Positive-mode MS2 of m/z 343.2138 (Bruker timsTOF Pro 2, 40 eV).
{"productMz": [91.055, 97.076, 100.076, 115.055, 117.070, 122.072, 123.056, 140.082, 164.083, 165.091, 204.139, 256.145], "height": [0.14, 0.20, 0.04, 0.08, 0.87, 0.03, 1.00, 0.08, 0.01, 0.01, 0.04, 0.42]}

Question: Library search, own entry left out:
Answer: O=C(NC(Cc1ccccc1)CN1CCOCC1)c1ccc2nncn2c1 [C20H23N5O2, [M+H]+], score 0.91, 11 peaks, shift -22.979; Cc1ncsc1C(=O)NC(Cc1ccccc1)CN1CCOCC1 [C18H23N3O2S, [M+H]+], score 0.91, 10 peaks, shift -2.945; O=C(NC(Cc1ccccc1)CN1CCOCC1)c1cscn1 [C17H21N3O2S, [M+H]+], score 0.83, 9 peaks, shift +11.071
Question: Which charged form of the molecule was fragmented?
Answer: [M+H]+
Question: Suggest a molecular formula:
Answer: C19H26N4O2
Question: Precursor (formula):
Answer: C19H27N4O2+
Question: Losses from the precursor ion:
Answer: C4H9NO (morpholine) to 256.145
Question: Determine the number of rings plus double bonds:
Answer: 9
Question: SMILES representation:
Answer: Cc1cc(C(=O)NC(Cc2ccccc2)CN2CCOCC2)n(C)n1
